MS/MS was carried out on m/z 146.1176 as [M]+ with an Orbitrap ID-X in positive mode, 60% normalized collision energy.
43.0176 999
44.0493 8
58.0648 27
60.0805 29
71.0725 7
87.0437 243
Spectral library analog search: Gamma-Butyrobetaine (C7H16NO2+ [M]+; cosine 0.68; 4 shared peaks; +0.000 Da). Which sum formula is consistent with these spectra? C7H16NO2+.
